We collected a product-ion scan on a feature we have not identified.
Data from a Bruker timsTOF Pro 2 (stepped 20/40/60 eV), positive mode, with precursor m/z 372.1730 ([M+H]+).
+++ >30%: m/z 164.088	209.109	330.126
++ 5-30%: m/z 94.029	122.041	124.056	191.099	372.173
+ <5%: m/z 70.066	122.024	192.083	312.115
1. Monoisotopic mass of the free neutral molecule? 371.1645
2. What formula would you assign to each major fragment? 330.126 C17H17FN3O3+; 209.109 C11H14FN2O+; 164.088 C10H11FN+
3. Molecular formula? C20H22FN3O3
4. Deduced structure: n1cccc(OC(C)C)c1C(=O)NC1CCCN(c2ccccc2F)C1=O
